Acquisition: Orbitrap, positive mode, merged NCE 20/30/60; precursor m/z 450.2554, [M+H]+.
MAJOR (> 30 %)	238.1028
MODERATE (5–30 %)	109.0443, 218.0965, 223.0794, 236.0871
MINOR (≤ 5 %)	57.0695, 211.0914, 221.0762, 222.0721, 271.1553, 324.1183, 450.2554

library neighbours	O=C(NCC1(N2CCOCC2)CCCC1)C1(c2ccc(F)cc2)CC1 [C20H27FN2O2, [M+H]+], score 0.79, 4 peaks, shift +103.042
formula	C27H32FN3O2
fragments	238.1028 C16H13FN+; 236.0871 C16H11FN+; 223.0794 C15H10FN+; 218.0965 C16H12N+; 109.0443 C7H6F+
name	1-({1-[(4-FLUOROPHENYL)METHYL]-1H-INDOL-2-YL}METHYL)-N-[(OXOLAN-2-YL)METHYL]PIPERIDINE-4-CARBOXAMIDE
smiles	O=C(NCC1CCCO1)C1CCN(Cc2cc3ccccc3n2Cc2ccc(F)cc2)CC1
